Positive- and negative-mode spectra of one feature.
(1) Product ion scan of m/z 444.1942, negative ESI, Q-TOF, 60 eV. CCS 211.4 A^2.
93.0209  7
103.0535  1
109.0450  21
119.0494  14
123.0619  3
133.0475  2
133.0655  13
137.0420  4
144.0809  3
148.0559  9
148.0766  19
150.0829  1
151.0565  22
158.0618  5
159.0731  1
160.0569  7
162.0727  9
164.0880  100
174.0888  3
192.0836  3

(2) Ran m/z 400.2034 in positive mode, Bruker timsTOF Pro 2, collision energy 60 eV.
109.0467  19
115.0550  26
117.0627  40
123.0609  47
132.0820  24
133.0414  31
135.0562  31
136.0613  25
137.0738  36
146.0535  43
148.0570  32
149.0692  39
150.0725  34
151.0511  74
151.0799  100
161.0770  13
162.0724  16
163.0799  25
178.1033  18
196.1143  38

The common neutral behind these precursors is 399.1960 from 444.1942 as [M+HCOO]-, 399.1961 from 400.2034 as [M+H]+.
Suggest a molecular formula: C22H26FN3O3
Fragment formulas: from the [M+HCOO]- precursor, 164.0880 C10H11FN-; 151.0565 C9H8FO-; 148.0766 C9H10NO-; 119.0494 C8H7O-; 109.0450 C7H6F-
Output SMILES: Cc1cc(C2CN(C(=O)NCc3ccnc(OCC4CC4)c3)CCO2)ccc1F
